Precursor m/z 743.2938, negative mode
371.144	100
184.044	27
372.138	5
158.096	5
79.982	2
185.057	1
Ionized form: [2M-H]-
Based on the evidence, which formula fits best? C20H24N2O3S
Structure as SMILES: Cc1cc(S(N)(=O)=O)cc(C(=O)NC2CC(C)(C)c3ccccc32)c1C
Assigned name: N-(3,3-dimethyl-2,3-dihydro-1H-inden-1-yl)-2,3-dimethyl-5-sulfamoylbenzamide
MS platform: Bruker timsTOF Pro 2
Energy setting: 60 eV
CCS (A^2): 262.8
